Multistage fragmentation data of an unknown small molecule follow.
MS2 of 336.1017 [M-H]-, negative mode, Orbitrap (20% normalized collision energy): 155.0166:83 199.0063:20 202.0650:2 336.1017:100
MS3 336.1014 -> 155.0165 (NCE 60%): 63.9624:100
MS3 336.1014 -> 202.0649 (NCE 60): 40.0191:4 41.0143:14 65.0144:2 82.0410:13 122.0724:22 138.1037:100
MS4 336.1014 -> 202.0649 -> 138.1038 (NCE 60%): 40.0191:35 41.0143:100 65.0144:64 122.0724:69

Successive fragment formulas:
C15H18N3O4S- -(C8H11N3O2)-> C7H7O2S-
C15H18N3O4S- -(C8H6O2)-> C7H12N3O2S- -(O2S)-> C7H12N3-
formula	C15H19N3O4S
smiles	O=C(O)c1cc(S(=O)(=O)Nc2cc(C(C)(C)C)[nH]n2)ccc1C
name	5-[(3-tert-butyl-1H-pyrazol-5-yl)sulfamoyl]-2-methylbenzoic acid
